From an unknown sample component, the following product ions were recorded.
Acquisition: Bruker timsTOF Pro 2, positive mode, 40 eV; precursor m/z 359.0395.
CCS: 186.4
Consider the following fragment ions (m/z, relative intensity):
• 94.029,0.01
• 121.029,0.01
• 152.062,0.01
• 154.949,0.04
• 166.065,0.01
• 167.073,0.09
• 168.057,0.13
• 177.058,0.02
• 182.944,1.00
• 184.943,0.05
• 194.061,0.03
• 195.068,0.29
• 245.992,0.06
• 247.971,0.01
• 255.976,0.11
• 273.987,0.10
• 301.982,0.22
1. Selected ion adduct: [M+H]+
2. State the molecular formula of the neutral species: C17H15BrN2O2
3. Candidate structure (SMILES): O=C(Nc1cccc(C(=O)NC2CC2)c1)c1cccc(Br)c1
